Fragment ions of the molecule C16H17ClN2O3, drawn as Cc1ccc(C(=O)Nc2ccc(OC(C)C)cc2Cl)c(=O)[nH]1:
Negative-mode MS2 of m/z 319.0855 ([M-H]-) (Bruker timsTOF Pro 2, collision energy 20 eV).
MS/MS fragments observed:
LESS ABUNDANT: m/z 140.9982 240.0536 [C13H8N2O3-]
ABUNDANT: m/z 276.0304 [C13H9ClN2O3-] 319.0854 [C16H16ClN2O3-]
Ion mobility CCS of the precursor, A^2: 190.9
